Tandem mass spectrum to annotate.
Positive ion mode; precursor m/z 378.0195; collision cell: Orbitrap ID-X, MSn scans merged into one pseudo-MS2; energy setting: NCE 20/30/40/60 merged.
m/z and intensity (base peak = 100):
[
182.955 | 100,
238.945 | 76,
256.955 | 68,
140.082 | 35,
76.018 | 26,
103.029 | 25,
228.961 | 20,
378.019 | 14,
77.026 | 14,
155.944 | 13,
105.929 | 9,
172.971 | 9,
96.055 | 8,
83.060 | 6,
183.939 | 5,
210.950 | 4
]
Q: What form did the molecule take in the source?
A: [M+H]+
Q: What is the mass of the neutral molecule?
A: 377.0124
Q: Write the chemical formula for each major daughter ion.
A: 182.955 C6H4BrN2+, 140.082 C6H10N3O+, 103.029 C6H3N2+
Q: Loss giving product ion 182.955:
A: C8H9N3O3
Q: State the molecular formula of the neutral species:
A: C14H12BrN5O3
Q: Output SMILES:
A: O=C1CCC(c2noc(-c3cc(Br)cc4[nH]c(=O)[nH]c34)n2)CN1
